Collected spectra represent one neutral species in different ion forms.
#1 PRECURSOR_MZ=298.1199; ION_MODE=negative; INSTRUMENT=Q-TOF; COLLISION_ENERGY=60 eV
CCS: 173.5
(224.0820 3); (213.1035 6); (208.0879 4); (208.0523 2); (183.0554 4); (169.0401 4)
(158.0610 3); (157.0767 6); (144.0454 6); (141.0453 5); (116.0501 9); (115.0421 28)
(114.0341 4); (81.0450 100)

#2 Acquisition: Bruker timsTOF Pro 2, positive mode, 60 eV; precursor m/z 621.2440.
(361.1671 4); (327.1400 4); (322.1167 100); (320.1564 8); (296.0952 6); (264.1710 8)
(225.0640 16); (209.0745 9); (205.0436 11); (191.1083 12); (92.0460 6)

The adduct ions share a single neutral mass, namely 299.1272 from 298.1199 as [M-H]-, 299.1274 from 621.2440 as [2M+Na]+.
1. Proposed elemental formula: C16H17N3O3
2. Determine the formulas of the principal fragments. from the [M-H]- precursor, 213.1035 C13H13N2O-, 157.0767 C10H9N2-, 144.0454 C9H6NO-, 116.0501 C8H6N-, 81.0450 C4H5N2-
3. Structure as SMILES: Cc1ccn(-c2cccc(C(=O)N3CCCC3C(=O)O)c2)n1
